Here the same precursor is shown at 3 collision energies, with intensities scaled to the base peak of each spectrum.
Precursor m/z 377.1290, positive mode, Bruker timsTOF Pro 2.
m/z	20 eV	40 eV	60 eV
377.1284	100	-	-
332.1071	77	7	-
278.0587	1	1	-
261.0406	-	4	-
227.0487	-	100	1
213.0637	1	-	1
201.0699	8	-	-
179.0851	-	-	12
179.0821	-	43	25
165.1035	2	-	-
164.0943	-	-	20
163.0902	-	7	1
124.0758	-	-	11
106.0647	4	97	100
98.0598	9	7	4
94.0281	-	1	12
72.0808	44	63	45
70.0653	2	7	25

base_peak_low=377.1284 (C17H21N4O4S+); base_peak_high=106.0647 (C7H8N+)
{"adduct": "[M+H]+", "fragments": "332.1071 C16H18N3O3S+, 227.0487 C9H11N2O3S+, 164.0943 C9H12N2O+, 106.0647 C7H8N+, 94.0281 C5H4NO+, 72.0808 C4H10N+, 70.0653 C4H8N+", "formula": "C17H20N4O4S", "smiles": "C1CCCN1C(=O)c1cc(S(=O)(=O)Nc2ccc(CC(N)=O)cc2)c[nH]1", "name": "2-{4-[5-(pyrrolidine-1-carbonyl)-1H-pyrrole-3-sulfonamido]phenyl}acetamide"}
